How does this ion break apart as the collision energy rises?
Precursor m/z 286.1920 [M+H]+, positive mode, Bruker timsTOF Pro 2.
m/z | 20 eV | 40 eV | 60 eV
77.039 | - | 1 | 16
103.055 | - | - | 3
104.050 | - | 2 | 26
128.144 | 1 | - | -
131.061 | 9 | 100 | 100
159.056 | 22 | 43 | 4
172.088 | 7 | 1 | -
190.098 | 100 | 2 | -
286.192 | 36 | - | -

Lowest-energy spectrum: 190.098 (C10H12N3O+) on top. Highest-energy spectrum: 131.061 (C8H7N2+) on top.
{"fragments": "190.098 C10H12N3O+, 159.056 C9H7N2O+, 131.061 C8H7N2+, 77.039 C6H5+", "formula": "C17H23N3O", "smiles": "CN(C(=O)Cc1n[nH]c2ccccc12)C1CCCCCC1"}
